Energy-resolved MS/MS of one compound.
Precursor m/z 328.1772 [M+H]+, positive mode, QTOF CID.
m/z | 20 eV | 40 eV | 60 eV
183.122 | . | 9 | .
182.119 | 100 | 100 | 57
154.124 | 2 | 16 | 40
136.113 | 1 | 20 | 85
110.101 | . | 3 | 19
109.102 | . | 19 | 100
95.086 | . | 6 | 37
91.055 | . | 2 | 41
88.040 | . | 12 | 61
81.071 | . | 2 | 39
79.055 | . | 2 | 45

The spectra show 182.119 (C10H16NO2+) as the strongest signal at low energy, with 109.102 (C8H13+) taking its place at high energy.
Question: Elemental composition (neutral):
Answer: C17H21N5O2
Question: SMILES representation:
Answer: O=C(O)C1CC2CCCCC2N1Cc1nnnn1-c1ccccc1
